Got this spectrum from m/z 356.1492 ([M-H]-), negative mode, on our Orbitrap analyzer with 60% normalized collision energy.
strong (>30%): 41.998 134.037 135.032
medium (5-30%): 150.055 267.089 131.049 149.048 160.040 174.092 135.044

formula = C20H23NO5
smiles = COc1ccc(OC)c(C(C)NC(=O)CCc2ccc(C(=O)O)cc2)c1
name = 4-(2-{[1-(2,5-dimethoxyphenyl)ethyl]carbamoyl}ethyl)benzoic acid
